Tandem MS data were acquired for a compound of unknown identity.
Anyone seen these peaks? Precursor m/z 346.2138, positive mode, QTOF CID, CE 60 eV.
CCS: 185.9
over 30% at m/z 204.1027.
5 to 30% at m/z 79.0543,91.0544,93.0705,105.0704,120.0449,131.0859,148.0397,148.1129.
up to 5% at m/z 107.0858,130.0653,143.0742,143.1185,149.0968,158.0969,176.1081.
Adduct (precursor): [M+H]+. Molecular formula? C19H27N3O3. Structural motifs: amide; tertiary amine; pyridine; morpholine; pyrrolidine. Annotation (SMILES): CCC1CCc2[nH]c(=O)c(C(=O)N3CC4OCCN(C)C4C3)cc2C1.
